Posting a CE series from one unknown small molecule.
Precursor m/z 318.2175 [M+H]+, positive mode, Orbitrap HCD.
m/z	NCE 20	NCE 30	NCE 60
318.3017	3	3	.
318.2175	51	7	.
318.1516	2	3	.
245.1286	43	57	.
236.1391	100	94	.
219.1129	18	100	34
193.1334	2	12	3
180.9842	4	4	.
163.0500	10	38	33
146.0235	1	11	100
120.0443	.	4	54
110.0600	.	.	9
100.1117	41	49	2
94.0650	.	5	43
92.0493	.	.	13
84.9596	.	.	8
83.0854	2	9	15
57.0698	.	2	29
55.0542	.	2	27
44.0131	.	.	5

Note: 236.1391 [C12H18N3O2+] is the top peak at low CE, replaced by 146.0235 [C8H4NO2+] once the energy is high.
Formula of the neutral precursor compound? C18H27N3O2
Any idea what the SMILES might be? C1(NC(=O)Nc2cccc(C(=O)NCCCC)c2)CCCCC1
